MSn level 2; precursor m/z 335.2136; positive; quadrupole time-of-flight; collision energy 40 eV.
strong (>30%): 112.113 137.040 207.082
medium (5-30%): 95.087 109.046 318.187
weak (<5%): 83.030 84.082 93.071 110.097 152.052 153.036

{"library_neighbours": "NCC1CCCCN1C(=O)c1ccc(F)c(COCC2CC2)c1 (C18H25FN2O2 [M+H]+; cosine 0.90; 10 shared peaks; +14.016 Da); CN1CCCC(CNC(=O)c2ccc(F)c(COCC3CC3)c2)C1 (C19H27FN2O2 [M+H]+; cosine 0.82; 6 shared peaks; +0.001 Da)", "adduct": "[M+H]+", "formula": "C19H27FN2O2", "smiles": "CC(N)C1CCCCN1C(=O)c1ccc(F)c(COCC2CC2)c1"}
